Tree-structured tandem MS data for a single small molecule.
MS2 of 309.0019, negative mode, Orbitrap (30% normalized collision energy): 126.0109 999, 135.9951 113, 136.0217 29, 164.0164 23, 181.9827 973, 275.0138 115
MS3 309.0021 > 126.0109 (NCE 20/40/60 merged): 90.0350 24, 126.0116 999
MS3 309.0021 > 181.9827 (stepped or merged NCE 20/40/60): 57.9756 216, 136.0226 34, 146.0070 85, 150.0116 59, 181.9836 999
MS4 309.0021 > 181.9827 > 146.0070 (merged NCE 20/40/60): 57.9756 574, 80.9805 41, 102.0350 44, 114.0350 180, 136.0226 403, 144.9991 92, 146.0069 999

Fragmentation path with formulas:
C14H11Cl2N2S- -(C8H6ClNS)-> C6H5ClN-
C14H11Cl2N2S- -(C6H6ClN)-> C8H5ClNS- -(ClH)-> C8H4NS-
{"adduct": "[M-H]-", "formula": "C14H12Cl2N2S", "smiles": "S=C(NCc1cccc(Cl)c1)Nc1ccc(Cl)cc1"}
